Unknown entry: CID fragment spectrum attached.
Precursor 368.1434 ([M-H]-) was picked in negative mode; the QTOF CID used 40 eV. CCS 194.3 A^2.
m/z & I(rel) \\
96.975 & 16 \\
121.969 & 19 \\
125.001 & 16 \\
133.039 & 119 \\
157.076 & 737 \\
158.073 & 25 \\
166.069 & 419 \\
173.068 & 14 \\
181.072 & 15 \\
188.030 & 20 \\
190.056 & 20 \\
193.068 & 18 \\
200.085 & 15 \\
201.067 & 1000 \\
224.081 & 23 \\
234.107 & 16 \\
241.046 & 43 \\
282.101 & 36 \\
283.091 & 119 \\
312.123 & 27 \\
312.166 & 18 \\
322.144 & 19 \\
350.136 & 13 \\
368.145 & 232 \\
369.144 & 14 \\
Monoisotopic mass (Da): 369.1511. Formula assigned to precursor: C20H22N3O2S-. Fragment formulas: 283.091 C16H15N2OS-; 201.067 C11H9N2O2-; 166.069 C9H12NS-; 157.076 C10H9N2-; 133.039 C7H5N2O-. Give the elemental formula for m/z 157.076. C10H9N2-. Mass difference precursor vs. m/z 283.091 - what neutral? C4H7NO. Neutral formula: C20H23N3O2S. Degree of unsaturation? 11. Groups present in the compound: amide, lactam, benzene ring, thiazole. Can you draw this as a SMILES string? CC1CN(C(=O)c2csc(C3CCCCC3)n2)c2ccccc2NC1=O.
